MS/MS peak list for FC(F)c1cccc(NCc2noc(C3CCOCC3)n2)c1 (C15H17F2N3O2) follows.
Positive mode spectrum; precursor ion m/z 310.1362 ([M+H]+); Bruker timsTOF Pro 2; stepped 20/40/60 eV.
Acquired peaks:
**abundant (>30%)** 156.0626; 259.1322; 290.1308
**less abundant (5-30%)** 107.0296; 109.0452; 119.0613; 127.0365; 130.0531; 136.0557; 146.0720; 147.0791; 154.0470; 169.0586; 178.0779; 198.0844; 310.1370
